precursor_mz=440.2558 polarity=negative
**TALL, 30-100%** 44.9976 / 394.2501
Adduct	[M+HCOO]-
Candidate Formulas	C16H35ClFN7O (+0.1 ppm), C24H33N3O2 (+0.8 ppm), C21H37ClF3N (+2.4 ppm); 17 CHNOPSFCl formulas within 5 ppm
Formula	C24H33N3O2
Fragments	394.2501 C24H32N3O2-
Groups	amide, benzene ring, piperidine
Smiles	C1CC(CC(=O)NCc2ccc(CC)cc2)CCN1C(=O)c1[nH]c(C)c(C)c1C
Instrument	Orbitrap ID-X
Collision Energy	20% (normalized)
